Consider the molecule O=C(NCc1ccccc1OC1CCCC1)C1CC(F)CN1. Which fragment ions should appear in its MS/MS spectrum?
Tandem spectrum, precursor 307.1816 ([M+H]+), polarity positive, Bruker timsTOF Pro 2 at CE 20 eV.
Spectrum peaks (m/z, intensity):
WEAK (<5%): 221.1086. MEDIUM (5-30%): 88.0565,124.0761,145.0777,307.1823. STRONG (>30%): 107.0496,133.0777,175.1124,239.1196.
